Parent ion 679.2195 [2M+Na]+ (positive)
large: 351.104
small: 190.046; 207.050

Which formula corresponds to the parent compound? C14H15F3N4O2
Substructures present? amide; alcohol; benzene ring; trifluoromethyl
Canonical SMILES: CC(O)(CNC(=O)Cn1cc(-c2ccccc2)nn1)C(F)(F)F
Instrument: Bruker timsTOF Pro 2
Collision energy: 40 eV
CCS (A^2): 239.4
